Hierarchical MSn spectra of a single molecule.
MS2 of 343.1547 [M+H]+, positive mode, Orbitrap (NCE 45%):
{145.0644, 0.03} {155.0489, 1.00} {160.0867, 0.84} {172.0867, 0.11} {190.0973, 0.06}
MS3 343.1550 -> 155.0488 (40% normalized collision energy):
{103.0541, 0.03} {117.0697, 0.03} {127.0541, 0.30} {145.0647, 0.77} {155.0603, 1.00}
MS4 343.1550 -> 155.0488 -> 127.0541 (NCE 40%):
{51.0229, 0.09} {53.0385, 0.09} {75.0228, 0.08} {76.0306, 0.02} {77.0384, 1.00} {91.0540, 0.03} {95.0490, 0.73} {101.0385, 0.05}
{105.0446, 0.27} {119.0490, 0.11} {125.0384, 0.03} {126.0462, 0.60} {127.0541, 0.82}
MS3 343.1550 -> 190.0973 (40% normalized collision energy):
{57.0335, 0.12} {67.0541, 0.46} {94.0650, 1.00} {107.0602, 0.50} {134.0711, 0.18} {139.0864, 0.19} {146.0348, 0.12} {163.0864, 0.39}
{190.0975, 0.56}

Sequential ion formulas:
C21H19N4O+ -(C10H12N4)-> C11H7O+ -(CO)-> C10H7+
Formula: C21H18N4O
Smiles: Cc1cc2ncc3c(n2n1)CCN(C(=O)c1cccc2ccccc12)C3
